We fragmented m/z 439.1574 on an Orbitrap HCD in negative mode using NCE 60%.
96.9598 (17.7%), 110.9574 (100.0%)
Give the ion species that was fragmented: [M+Cl]-
Formulas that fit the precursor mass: C20H28N4O3S (-0.5 ppm), C16H32F3N2O2PS (+1.4 ppm), C13H22F6N8 (+2.1 ppm), C14H31Cl2FN6O2 (+2.6 ppm); 58 CHNOPSFCl formulas within 5 ppm
What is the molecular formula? C20H28N4O3S
The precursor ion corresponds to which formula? C20H28ClN4O3S-
